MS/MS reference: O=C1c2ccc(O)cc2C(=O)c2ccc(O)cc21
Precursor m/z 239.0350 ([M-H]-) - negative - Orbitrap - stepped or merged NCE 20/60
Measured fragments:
Ion m/z  Abund [%]  assignment
139.0553  3
141.0345  2
153.0345  3
167.0501  12  C12H7O-
182.0370  6  C12H6O2-
183.0449  3  C12H7O2-
195.0447  9  C13H7O2-
210.0317  11  C13H6O3-
211.0395  14  C13H7O3-
238.0263  3
239.0341  100  C14H7O4-
